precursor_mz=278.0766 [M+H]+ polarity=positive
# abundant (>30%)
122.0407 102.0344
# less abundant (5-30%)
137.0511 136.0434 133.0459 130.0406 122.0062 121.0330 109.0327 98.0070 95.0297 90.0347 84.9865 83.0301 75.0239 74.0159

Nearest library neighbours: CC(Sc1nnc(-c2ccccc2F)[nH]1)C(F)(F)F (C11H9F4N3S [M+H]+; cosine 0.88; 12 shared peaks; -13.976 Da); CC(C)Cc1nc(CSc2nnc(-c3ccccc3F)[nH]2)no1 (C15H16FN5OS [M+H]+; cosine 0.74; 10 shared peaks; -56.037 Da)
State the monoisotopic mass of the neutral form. 277.0685
From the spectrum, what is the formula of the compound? C13H12FN3OS
Elemental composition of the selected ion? C13H13FN3OS+
Equivalents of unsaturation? 9
Identify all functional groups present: methoxy; thioether; benzene ring; aryl fluoride; alkyne
Can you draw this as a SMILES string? COCC#CCSc1nnc(-c2ccccc2F)[nH]1
Instrument: Bruker timsTOF Pro 2
Which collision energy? 60 eV
Collision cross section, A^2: 159.6
